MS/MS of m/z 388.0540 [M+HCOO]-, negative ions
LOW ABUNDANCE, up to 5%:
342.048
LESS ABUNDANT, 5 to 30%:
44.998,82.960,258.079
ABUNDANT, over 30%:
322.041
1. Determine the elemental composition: C14H15ClFN3O2S
2. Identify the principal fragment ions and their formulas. 342.048 C14H14ClFN3O2S-, 322.041 C14H13ClN3O2S-
3. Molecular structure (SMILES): O=S(=O)(c1cc(Cl)ccc1F)N1CCCC(c2ncc[nH]2)C1
4. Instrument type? Orbitrap ID-X
5. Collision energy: 20% (normalized)
